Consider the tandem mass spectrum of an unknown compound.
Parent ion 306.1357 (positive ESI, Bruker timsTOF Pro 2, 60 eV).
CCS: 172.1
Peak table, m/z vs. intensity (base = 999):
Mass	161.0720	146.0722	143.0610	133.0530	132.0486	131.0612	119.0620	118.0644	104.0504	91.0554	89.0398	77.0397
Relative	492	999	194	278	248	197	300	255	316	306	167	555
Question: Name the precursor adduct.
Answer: [M+H]+
Question: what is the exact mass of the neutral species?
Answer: 305.1277
Question: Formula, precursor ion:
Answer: C17H16N5O+
Question: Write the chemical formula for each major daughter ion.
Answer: 161.0720 C9H9N2O+; 146.0722 C8H8N3+; 77.0397 C6H5+
Question: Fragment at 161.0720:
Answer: C9H9N2O+
Question: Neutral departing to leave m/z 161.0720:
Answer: C8H7N3
Question: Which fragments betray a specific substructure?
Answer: 91.0554 = benzyl/tropylium; 77.0397 = phenyl
Question: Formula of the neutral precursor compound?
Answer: C17H15N5O
Question: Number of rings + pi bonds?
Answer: 13
Question: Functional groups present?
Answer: lactam; aniline nitrogen; benzene ring
Question: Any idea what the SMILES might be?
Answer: O=C1NCc2ccc(NCc3ncnn3-c3ccccc3)cc21
Question: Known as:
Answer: 6-{[(1-phenyl-1H-1,2,4-triazol-5-yl)methyl]amino}-2,3-dihydro-1H-isoindol-1-one
